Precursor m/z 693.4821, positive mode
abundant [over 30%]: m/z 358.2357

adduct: [2M+Na]+
formula: C20H33NO3
rdbe: 5
instrument: Bruker timsTOF Pro 2
collision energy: 40 eV
ccs: 265.3
